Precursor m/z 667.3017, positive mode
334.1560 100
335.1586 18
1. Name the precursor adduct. [2M+H]+
2. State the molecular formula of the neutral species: C20H19N3O2
3. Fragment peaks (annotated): 334.1560 C20H20N3O2+
4. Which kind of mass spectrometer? Bruker timsTOF Pro 2
5. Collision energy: 20 eV
6. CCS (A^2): 243.2
